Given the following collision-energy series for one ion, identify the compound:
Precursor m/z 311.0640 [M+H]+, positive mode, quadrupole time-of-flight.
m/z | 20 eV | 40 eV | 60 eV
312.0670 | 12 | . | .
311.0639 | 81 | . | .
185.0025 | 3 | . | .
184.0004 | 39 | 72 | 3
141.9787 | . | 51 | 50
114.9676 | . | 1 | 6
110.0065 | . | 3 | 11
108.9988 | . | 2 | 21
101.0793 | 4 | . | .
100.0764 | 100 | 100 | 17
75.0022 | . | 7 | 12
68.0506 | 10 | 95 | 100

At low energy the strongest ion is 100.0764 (C5H10NO+), but at high energy 68.0506 (C4H6N+) outgrows it.
{"formula": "C12H14N4O2S2", "smiles": "COC1CNC(C(=O)Nc2nc(-c3cccs3)ns2)C1"}
